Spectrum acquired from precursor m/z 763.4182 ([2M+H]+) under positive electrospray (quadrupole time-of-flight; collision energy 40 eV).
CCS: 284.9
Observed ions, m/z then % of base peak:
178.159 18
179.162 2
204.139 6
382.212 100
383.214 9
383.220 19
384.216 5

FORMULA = C22H27N3O3
SMILES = Cc1cc(C(=O)Nc2ccc3c(c2)N(C)C(=O)CO3)c(C)n1C1CCCCC1
